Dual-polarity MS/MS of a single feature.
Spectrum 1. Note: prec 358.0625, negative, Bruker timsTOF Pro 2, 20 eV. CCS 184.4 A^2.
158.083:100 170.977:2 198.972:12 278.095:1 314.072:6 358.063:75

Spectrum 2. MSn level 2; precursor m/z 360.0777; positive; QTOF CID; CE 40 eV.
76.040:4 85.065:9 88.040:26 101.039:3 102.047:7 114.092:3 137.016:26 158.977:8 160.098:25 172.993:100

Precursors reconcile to 359.0698 from 358.0625 as [M-H]-, 359.0704 from 360.0777 as [M+H]+.
State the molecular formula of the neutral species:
C16H19Cl2NO4
What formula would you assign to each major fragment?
from the [M-H]- precursor, 314.072 C15H18Cl2NO2-, 198.972 C9H5Cl2O-, 158.083 C7H12NO3-
Compound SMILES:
O=C(O)CN(C(=O)CCc1cccc(Cl)c1Cl)C1CCOCC1
